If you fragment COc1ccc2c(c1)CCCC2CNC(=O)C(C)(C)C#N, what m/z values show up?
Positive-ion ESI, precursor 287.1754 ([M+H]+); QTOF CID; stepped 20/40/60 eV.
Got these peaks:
strong (>30%): 175.113
medium (5-30%): 160.089 146.073 145.066 121.065 131.050 147.081 91.055
weak (<5%): 103.055 117.070 128.063 129.070 115.055 159.081 105.070 133.065
Collision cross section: 166.6
